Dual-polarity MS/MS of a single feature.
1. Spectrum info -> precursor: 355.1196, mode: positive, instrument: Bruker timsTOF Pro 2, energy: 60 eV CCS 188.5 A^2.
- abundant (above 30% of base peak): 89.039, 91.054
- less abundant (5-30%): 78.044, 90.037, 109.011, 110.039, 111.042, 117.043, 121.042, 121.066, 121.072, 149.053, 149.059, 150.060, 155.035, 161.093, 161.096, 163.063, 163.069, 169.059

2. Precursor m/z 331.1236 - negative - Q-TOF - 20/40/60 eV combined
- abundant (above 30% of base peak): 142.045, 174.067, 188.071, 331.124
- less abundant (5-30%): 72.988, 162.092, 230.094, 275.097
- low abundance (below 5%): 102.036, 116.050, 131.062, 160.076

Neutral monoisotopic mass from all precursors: 332.1304 from 355.1196 as [M+Na]+, 332.1309 from 331.1236 as [M-H]-.
What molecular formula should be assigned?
C16H20N4O2S
Major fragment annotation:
from the [M+Na]+ precursor, 121.066 C8H9O+; 91.054 C7H7+; 89.039 C7H5+
Translate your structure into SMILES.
n1nc(NC(=O)C(NC(=O)CC)c2ccccc2)sc1C(C)C
